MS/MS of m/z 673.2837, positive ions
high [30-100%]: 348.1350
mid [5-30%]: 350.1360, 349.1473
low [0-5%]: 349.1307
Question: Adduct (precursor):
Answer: [2M+Na]+
Question: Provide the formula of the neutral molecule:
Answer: C15H23N3O3S
Question: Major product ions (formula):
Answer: 348.1350 C15H23N3NaO3S+
Question: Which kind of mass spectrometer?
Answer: Bruker timsTOF Pro 2
Question: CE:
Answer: 60 eV
Question: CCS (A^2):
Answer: 253.4
